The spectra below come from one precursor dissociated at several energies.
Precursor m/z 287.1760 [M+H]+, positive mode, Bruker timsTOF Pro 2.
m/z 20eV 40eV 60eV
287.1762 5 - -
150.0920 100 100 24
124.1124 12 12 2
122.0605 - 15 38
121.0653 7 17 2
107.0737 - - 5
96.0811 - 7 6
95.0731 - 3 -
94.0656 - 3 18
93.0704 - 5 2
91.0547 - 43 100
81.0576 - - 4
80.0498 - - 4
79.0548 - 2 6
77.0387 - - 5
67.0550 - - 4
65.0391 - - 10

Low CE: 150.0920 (C9H12NO+) most intense. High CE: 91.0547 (C7H7+) most intense.
List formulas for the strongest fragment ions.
150.0920 C9H12NO+; 124.1124 C8H14N+; 122.0605 C7H8NO+; 121.0653 C8H9O+; 94.0656 C6H8N+; 91.0547 C7H7+; 65.0391 C5H5+
Elemental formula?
C17H22N2O2
Structure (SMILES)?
CCn1c(C)cc(C(=O)NCc2ccccc2OC)c1C
